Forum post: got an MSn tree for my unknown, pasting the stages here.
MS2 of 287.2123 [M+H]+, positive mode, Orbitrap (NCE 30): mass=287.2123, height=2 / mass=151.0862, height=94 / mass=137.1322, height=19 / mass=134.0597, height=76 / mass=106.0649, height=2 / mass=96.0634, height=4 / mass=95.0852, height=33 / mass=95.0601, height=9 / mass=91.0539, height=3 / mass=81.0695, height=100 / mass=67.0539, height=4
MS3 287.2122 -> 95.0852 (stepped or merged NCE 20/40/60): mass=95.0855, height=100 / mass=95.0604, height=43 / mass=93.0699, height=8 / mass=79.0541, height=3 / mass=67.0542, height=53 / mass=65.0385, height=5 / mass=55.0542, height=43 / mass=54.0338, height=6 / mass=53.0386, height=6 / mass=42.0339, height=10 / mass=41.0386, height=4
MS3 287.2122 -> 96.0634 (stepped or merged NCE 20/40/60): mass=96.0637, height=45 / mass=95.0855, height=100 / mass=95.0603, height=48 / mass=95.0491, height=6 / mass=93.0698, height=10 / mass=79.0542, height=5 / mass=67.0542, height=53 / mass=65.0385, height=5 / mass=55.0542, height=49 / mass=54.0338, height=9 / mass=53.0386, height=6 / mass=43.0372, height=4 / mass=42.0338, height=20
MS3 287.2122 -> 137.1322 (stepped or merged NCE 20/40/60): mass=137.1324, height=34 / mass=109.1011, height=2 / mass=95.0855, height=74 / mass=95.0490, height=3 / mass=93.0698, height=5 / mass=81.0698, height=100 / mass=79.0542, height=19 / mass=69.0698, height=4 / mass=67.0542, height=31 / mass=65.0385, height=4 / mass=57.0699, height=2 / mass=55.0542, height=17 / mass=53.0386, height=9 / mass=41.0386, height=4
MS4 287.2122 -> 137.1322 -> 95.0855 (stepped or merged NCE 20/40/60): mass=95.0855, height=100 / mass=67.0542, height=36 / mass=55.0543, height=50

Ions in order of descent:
C18H27N2O+ -(C11H16N2O)-> C7H11+
C18H27N2O+ -(C8H10N2O)-> C10H17+ -(C3H6)-> C7H11+
Which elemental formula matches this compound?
C18H26N2O
Assigned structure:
C1CCCC2(CCCC2)C1NCc1ccc(C(N)=O)cc1
